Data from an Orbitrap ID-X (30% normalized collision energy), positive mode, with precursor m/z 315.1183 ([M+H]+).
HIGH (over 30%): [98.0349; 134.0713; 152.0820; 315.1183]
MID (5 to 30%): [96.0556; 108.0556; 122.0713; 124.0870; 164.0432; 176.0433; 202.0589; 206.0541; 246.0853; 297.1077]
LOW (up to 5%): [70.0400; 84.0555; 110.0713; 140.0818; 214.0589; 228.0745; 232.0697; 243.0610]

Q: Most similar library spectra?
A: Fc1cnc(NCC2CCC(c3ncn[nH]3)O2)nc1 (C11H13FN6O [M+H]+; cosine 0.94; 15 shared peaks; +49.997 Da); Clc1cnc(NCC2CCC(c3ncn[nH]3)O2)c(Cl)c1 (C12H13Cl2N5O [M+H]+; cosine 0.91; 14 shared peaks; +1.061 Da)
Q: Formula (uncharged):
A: C12H13F3N6O
Q: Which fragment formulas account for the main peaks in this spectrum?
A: 297.1077 C12H12F3N6+; 246.0853 C10H11F3N3O+; 202.0589 C8H7F3N3+; 176.0433 C6H5F3N3+; 152.0820 C7H10N3O+; 134.0713 C7H8N3+; 108.0556 C5H6N3+; 98.0349 C3H4N3O+
Q: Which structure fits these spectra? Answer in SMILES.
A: FC(F)(F)c1ccnc(NCC2CCC(c3ncn[nH]3)O2)n1
